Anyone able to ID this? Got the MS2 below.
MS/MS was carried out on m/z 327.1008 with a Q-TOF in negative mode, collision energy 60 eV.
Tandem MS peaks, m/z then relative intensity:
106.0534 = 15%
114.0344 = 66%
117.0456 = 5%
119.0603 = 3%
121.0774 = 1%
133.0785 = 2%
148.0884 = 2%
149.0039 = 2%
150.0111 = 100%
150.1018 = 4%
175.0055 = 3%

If [M-H]- is correct, the neutral compound is 327.1008 + 1.0073 = 328.1081 Da.
Accurate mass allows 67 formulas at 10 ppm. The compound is C17H17ClN4O (-3.1 ppm, 11 rings plus double bonds).
Which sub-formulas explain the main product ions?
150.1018 C8H12N3-, loss of C9H4ClNO
150.0111 C8H5ClN-, loss of C9H11N3O
117.0456 C7H5N2-, loss of C10H11ClN2O
114.0344 C8H4N-, loss of C9H12ClN3O
106.0534 C6H6N2-, loss of C11H10ClN2O
Annotated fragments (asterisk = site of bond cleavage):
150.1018 *N1CCCCC1c1ncc[nH]1
150.0111 *c1cc2cc(Cl)ccc2[nH]1
114.0344 *c1ccc2[nH]c(*)cc2c1
106.0534 *CCC(*)c1ncc[nH]1
Formula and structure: C17H17ClN4O; O=C(c1cc2cc(Cl)ccc2[nH]1)N1CCCCC1c1ncc[nH]1
